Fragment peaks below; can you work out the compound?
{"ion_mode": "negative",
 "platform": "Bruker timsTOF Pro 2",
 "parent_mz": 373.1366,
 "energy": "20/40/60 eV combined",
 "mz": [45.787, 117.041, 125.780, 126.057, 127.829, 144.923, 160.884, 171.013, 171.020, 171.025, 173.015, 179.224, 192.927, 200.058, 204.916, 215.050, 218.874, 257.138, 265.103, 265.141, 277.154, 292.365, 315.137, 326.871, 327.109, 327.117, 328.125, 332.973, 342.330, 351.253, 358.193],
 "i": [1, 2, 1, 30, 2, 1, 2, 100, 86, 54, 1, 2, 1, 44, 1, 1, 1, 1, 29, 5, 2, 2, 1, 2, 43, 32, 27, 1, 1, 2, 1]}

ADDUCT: [M-H]-
NEUTRAL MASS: 374.1442
PRECURSOR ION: C20H19F2N2O3-
FRAGMENTS: 328.125 C18H17FN2O3-, 327.117 C18H16FN2O3-, 327.109 C19H15F2NO2-, 200.058 C11H8N2O2-
FORMULA: C20H20F2N2O3
RDBE: 11
GROUPS: amide; lactam; methoxy; benzene ring; aryl fluoride
SMILES: COC(C(=O)NC(C)c1ccc2c(c1)CCC(=O)N2)c1cc(F)cc(F)c1
